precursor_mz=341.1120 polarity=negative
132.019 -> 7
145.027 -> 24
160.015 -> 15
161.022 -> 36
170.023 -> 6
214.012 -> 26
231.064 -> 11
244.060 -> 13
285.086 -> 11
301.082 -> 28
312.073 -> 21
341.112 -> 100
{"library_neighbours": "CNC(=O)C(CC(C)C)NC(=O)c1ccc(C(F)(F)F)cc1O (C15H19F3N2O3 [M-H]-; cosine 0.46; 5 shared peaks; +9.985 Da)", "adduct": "[M-H]-", "candidate_formulas": "C16H17F3N2O3 (+0.4 ppm), C19H19FN2OS (-2.7 ppm), C17H24FO2PS (-7.6 ppm); 76 CHNOPSFCl formulas within 10 ppm", "formula": "C16H17F3N2O3", "smiles": "C=CCOc1ccc(C(F)(F)F)cc1C(=O)NC1CCC(=O)NC1", "instrument": "Bruker timsTOF Pro 2", "collision_energy": "stepped 20/40/60 eV", "ccs": "177.6"}
